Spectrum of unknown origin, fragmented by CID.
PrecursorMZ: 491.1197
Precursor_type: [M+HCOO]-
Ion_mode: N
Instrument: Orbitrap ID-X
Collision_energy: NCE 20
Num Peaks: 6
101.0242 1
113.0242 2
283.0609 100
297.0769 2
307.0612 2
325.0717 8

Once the [M+HCOO]- adduct is accounted for, M = 491.1197 - 44.9982 = 446.1215 Da.
The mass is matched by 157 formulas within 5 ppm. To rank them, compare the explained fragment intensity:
C13H24FN4O10P +0.2 ppm, 100%
C17H19N8O5P -0.2 ppm, 100%
C22H22O10 +0.4 ppm, 100%
C18H19ClN8O4 -0.6 ppm, 100%
C16H15FN10O5 +0.9 ppm, 100%
Rather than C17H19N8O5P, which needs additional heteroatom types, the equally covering C22H22O10 is selected (+0.4 ppm, RDBE 12).
How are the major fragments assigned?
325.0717 C18H13O6-, loss of C5H10O6
283.0609 C16H11O5-, loss of C7H12O7
Identified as Rheochrysin (C22H22O10); SMILES: COc1cc(OC2OC(CO)C(O)C(O)C2O)c2c(c1)C(=O)c1cc(C)cc(O)c1C2=O
Origin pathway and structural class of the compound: Polyketides > Polycyclic aromatic polyketides
